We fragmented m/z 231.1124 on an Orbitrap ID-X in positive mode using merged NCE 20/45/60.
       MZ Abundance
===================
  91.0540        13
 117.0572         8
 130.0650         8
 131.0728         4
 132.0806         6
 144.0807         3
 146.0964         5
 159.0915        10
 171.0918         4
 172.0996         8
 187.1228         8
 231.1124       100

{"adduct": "[M+H]+", "candidate_formulas": "C10H18ClF3 (+0.9 ppm), C13H14N2O2 (-1.8 ppm), C6H11FN8O (+4.9 ppm); 7 CHNOPSFCl formulas within 5 ppm", "formula": "C13H14N2O2", "fragments": "187.1228 C12H15N2+, 172.0996 C11H12N2+, 171.0918 C11H11N2+, 159.0915 C10H11N2+, 91.0540 C7H7+", "neutral_losses": "CO2 (carbon dioxide) to 187.1228", "smiles": "OC(=O)c1cnn(-c2ccc(C)cc2)c1CC"}
